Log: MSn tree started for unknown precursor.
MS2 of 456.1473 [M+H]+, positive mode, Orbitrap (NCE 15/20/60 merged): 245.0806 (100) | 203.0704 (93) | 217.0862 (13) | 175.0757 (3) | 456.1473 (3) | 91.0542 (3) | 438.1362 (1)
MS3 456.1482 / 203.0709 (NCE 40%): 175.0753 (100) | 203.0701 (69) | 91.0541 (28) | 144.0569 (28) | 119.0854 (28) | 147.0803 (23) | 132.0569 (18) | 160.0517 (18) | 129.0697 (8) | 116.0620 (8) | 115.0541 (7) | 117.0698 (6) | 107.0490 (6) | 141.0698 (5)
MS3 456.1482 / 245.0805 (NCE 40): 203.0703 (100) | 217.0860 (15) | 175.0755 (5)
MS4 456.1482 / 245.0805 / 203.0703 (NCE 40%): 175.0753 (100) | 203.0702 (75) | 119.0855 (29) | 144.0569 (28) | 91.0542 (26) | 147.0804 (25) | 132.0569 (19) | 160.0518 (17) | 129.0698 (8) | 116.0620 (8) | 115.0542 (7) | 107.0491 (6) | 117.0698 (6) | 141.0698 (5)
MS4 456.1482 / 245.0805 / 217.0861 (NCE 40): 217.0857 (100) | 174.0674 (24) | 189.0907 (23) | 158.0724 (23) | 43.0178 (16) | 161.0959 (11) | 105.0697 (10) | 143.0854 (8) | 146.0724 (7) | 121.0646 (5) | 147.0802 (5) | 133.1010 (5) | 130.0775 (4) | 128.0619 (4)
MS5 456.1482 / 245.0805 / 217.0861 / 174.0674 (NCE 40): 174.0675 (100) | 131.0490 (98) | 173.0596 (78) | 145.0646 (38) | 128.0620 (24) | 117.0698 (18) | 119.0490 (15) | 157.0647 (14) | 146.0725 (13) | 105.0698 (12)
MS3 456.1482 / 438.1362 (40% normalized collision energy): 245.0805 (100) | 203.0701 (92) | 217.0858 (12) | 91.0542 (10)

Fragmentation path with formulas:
C24H26NO6S+, minus C12H15NO3S gives C12H11O3+
C24H26NO6S+, minus C10H13NO2S gives C14H13O4+, minus C2H2O gives C12H11O3+
C24H26NO6S+, minus C10H13NO2S gives C14H13O4+, minus CO gives C13H13O3+, minus C2H3O gives C11H10O2+
C24H26NO6S+, minus H2O gives C24H24NO5S+
1. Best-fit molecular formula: C24H25NO6S
2. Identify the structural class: Organic acids and derivatives > Carboxylic acids and derivatives
3. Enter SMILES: O=C(CCc1c(C)c2ccc(O)c(C)c2oc1=O)NC(CSCc1ccccc1)C(=O)O
4. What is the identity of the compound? EiM07-29140
